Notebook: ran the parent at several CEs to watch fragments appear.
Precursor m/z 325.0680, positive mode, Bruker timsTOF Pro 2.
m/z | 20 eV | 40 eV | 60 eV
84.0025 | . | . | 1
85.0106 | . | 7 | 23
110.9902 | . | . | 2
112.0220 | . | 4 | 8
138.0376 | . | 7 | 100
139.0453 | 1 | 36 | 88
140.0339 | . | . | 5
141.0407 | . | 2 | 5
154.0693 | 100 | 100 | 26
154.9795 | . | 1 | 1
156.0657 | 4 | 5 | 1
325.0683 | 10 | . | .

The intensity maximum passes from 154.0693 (C8H12NS+) at low energy to 138.0376 (C7H8NS+) at high energy.
- Ion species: [M+H]+
- Assign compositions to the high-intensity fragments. 154.0693 C8H12NS+, 139.0453 C7H9NS+, 138.0376 C7H8NS+, 85.0106 C4H5S+
- Deduce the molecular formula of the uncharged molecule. C14H16N2O3S2
- Structure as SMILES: CC(NC(=O)c1ccc(C(=O)O)s1)c1csc(C(C)C)n1
